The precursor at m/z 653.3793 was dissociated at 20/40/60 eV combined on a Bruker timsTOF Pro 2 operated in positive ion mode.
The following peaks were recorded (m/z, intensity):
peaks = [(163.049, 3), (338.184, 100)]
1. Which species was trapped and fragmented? [2M+Na]+
2. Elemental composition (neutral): C18H25N3O2
3. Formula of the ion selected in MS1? C36H50N6NaO4+
4. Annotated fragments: 338.184 C18H25N3NaO2+; 163.049 C6H8N2NaO2+
5. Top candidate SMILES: O=C(NCC1(Cc2ccccc2)CCC1)NC1CCCNC1=O
